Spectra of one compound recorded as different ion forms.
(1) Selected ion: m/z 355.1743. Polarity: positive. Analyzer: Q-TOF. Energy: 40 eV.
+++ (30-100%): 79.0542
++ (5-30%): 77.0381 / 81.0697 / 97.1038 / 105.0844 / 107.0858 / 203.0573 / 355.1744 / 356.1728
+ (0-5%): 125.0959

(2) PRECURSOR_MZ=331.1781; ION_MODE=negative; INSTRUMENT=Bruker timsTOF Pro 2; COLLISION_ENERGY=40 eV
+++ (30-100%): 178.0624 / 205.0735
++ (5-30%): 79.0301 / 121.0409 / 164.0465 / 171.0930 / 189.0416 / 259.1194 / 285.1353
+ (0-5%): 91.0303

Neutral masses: 332.1851 from 355.1743 as [M+Na]+, 332.1854 from 331.1781 as [M-H]-.
1. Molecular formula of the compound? C17H24N4O3
2. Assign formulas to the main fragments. from the [M+Na]+ precursor, 125.0959 C8H13O+, 107.0858 C8H11+, 81.0697 C6H9+, 79.0542 C6H7+, 77.0381 C6H5+
3. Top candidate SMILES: CCOC1CC(Nc2c(C#N)c(=O)n(C)c(=O)n2C)C12CCCC2
